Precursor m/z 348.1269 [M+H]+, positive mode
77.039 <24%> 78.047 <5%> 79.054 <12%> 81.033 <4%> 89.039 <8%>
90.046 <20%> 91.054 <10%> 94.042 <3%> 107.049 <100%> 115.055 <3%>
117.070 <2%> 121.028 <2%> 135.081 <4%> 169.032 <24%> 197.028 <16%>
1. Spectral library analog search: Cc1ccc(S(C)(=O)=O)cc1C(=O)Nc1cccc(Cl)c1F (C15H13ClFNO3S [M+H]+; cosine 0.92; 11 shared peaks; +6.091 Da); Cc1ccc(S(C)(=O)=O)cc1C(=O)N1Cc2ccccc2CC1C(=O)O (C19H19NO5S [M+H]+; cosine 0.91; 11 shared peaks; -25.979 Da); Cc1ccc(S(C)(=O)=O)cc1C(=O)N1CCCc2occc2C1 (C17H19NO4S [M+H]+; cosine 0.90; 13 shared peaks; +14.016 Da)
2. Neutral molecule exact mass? 347.1191
3. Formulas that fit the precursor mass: C18H21NO4S (+1.4 ppm), C11H16ClF2N9 (+3.2 ppm), C11H15F6N5O (+4.4 ppm), C19H22FNS2 (+5.3 ppm), C11H22FNO10 (-9.1 ppm); 72 CHNOPSFCl formulas within 10 ppm
4. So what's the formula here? C18H21NO4S
5. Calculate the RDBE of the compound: 9
6. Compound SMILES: S(C)(=O)(=O)c1ccc(C)c(C(=O)N2CCCCC2c2ccco2)c1
7. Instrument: Bruker timsTOF Pro 2
8. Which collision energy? 60 eV
9. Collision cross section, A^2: 181.0
